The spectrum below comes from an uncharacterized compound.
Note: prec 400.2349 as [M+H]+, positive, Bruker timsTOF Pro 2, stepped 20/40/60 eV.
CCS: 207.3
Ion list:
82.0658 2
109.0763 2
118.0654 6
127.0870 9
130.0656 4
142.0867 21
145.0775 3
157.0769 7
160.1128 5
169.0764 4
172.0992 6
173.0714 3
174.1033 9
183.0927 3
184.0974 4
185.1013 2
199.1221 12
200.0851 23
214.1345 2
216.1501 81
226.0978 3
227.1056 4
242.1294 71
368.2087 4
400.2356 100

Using [M+H]+, the arithmetic 400.2349 - 1.0073 gives 399.2276 Da for M.
Of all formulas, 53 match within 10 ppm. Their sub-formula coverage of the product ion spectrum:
C21H29N5O3 +1.5 ppm, 99%
C15H30N9O2P +4.0 ppm, 67%
C19H26FN9 -4.8 ppm, 74%
C21H29F4N3 -5.4 ppm, 73%
C18H33N5O3S -7.0 ppm, 94%
Of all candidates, C21H29N5O3 explains the product ions best (+1.5 ppm, RDBE 10).
Top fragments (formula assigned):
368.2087 C20H26N5O2+, loss of methanol (CH4O)
242.1294 C14H16N3O+, loss of C7H14N2O2
226.0978 C13H12N3O+, loss of C8H18N2O2
216.1501 C13H18N3+, loss of C8H12N2O3
199.1221 C13H15N2+, loss of C8H15N3O3
174.1033 C10H12N3+, loss of C11H18N2O3
157.0769 C10H9N2+, loss of C11H21N3O3
142.0867 C7H12NO2+, loss of C14H18N4O
127.0870 C6H11N2O+, loss of C15H19N3O2
Rough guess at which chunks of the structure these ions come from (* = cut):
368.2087 *C(=O)N1CCC(NC(=O)Nc2cnn(-c3ccccc3C)c2C(C)C)CC1
242.1294 *C(=O)Nc1cnn(-c2ccccc2C)c1C(C)C
216.1501 *Nc1cnn(-c2ccccc2C)c1C(C)C
199.1221 *c1cnn(-c2ccccc2C)c1C(C)C
Final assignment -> methyl 4-({[1-(2-methylphenyl)-5-(propan-2-yl)-1H-pyrazol-4-yl]carbamoyl}amino)piperidine-1-carboxylate, C21H29N5O3, COC(=O)N1CCC(NC(=O)Nc2cnn(-c3ccccc3C)c2C(C)C)CC1
